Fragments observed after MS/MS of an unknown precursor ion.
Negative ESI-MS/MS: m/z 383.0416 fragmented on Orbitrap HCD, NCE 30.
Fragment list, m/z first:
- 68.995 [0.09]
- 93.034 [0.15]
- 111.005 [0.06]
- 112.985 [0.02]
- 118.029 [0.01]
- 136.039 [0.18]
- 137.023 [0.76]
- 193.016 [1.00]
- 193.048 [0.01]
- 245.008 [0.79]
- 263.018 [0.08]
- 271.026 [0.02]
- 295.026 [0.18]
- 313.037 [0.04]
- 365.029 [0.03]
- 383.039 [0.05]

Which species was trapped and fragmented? [M-H]-. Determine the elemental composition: C17H12ClF3N2O3. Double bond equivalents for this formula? 11. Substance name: [3-(4-chlorophenyl)-5-hydroxy-5-(trifluoromethyl)-4H-pyrazol-1-yl]-(2-hydroxyphenyl)methanone. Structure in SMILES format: OC1(C(F)(F)F)CC(c2ccc(Cl)cc2)=NN1C(=O)c1ccccc1O.
